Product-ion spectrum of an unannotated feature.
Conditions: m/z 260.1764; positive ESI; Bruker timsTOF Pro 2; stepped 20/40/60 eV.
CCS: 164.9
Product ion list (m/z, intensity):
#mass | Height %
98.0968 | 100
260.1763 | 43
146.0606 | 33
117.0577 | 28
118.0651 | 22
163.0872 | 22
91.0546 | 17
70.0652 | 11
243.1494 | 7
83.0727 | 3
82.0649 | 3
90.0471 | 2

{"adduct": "[M+H]+", "formula": "C15H21N3O", "name": "rac-2-cyclopropyl-N-[(2R,3R)-2-methylpiperidin-3-yl]pyridine-3-carboxamide", "smiles": "C(=O)(NC1CCCNC1C)c1cccnc1C1CC1"}
